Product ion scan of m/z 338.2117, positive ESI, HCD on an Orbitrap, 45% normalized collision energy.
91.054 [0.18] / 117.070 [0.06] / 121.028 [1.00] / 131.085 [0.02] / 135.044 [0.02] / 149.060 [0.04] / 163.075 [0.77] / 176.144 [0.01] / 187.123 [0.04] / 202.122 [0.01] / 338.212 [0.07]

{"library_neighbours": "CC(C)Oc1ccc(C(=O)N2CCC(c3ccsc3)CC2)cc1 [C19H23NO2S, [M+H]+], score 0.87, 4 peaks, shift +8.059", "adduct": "[M+H]+", "neutral_mass": "337.2042", "formula": "C22H27NO2", "fragments": "163.075 C10H11O2+; 149.060 C9H9O2+; 121.028 C7H5O2+; 117.070 C9H9+; 91.054 C7H7+", "smiles": "C1CN(C(=O)c2ccc(OCCC)cc2)CCC1Cc1ccccc1"}
